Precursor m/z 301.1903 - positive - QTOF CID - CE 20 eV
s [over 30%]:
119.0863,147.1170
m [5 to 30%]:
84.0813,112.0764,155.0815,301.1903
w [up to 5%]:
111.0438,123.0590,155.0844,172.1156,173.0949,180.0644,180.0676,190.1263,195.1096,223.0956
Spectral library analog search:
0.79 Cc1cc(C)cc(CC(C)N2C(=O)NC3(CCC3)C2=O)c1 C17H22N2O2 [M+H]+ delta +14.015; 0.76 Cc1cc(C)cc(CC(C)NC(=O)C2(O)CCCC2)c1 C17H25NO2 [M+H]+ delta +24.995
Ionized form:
[M+H-NH3]+
Enter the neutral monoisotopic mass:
317.2103
Formulas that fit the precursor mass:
C13H28ClN7 (+0.3 ppm), C18H27N3O2 (-2.4 ppm), C16H32NO3P (-7.6 ppm); 11 CHNOPSFCl formulas within 10 ppm
Deduce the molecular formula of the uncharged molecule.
C18H27N3O2
Putative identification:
N3-[1-(2,4-dimethylphenyl)propan-2-yl]piperidine-1,3-dicarboxamide
Structure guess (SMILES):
Cc1ccc(CC(C)NC(=O)C2CCCN(C(N)=O)C2)c(C)c1
